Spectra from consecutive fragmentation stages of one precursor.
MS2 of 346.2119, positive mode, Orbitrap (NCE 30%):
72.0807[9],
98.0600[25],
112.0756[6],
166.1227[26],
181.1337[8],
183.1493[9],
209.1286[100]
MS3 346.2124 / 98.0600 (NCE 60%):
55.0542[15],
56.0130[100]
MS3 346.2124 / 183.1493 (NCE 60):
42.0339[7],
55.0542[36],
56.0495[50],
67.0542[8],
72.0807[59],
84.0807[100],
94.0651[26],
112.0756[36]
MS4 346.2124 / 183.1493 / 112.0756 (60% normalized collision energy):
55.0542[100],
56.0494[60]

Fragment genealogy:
C19H28N3O3+, minus C14H20N2O2 gives C5H8NO+
C19H28N3O3+, minus C9H9NO2 gives C10H19N2O+, minus C4H9N gives C6H10NO+
Adduct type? [M+H]+. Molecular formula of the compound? C19H27N3O3. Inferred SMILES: C1CCN(C(=O)C2CCN(C(=O)NCCc3cccc(O)c3)CC2)C1.
